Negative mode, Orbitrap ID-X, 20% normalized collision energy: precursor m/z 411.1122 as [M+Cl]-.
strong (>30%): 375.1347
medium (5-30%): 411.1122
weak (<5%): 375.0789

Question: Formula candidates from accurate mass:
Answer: C14H22ClFN6O3 (+0.5 ppm), C16H26Cl2N4O2 (-1.3 ppm), C22H20N2O4 (+1.3 ppm), C23H21FN2S (+4.9 ppm); 54 CHNOPSFCl formulas within 5 ppm
Question: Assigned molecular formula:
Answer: C22H20N2O4
Question: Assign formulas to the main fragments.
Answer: 375.1347 C22H19N2O4-
Question: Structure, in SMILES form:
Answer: O=C(Nc1cccc(NC(=O)C2C3CC4OC(=O)C2C4C3)c1)c1ccccc1
